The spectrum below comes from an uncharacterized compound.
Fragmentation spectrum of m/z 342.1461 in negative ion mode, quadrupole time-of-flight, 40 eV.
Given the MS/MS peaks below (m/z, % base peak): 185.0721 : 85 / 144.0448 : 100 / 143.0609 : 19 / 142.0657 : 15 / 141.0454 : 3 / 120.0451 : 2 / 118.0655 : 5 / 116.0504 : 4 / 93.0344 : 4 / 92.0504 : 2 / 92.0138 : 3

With [M-H]- as the ion type, we get M = 342.1461 + 1.0073 = 343.1534.
Accurate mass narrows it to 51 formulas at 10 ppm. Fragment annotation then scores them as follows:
C18H21N3O4 +0.5 ppm, 100%
C11H21N9O2S -1.5 ppm, 100%
C19H17N7 -3.4 ppm, 100%
Fragment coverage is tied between C18H21N3O4 and C19H17N7; the assignment is C18H21N3O4 (+0.5 ppm, RDBE 10).
What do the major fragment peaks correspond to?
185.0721 C11H9N2O-, loss of C7H11NO3
142.0657 C10H8N-, loss of C8H12N2O4
93.0344 C6H5O-, loss of C12H15N3O3
Substructure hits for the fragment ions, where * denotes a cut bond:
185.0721 *Nc1ccnc(Oc2ccccc2)c1
93.0344 *Oc1ccccc1
The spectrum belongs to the C18H21N3O4 compound COC1CCOCC1NC(=O)Nc1ccnc(Oc2ccccc2)c1.
